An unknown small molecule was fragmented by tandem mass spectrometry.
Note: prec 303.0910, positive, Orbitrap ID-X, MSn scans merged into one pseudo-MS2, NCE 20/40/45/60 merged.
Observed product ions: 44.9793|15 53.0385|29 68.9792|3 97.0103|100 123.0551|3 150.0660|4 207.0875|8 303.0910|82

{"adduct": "[M+H]+", "formula": "C14H14N4O2S", "groups": "pyridine, thiophene, pyrimidine", "smiles": "Cn1c(=O)c2c(NCc3cccs3)ccnc2n(C)c1=O"}
